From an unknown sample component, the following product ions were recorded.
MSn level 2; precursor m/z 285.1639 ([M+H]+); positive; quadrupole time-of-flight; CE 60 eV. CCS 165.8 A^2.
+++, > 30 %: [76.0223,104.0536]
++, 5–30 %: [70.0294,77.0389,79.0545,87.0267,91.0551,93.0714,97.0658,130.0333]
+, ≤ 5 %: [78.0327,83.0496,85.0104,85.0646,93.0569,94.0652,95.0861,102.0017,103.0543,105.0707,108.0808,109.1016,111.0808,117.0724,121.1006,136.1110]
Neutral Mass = 284.1558
Precursor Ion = C14H25N2O2S+
Fragments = 130.0333 C5H8NOS+, 104.0536 C4H10NS+, 97.0658 C6H9O+, 93.0714 C7H9+, 91.0551 C7H7+, 79.0545 C6H7+, 77.0389 C6H5+, 76.0223 C2H6NS+
Formula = C14H24N2O2S
Rdbe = 4
Groups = urea; thioether
Smiles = CC1(C)C(NC(=O)N2CCSCC2)C2CCCOC21
Name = N-{8,8-dimethyl-2-oxabicyclo[4.2.0]octan-7-yl}thiomorpholine-4-carboxamide
